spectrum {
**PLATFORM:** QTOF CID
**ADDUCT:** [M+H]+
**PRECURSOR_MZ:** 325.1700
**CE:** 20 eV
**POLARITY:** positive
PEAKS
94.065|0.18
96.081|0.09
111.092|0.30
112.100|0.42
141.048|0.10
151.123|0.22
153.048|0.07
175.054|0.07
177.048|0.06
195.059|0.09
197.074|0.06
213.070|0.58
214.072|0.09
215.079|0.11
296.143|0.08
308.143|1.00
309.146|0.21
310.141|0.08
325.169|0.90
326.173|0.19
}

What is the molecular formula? C15H24N4O2S. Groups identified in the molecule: primary amine, sulfonamide, pyrrolidine, pyrazole. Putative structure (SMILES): Cn1cc(S(=O)(=O)N2CC3CCC3(N)C2)c(C2CCCC2)n1.
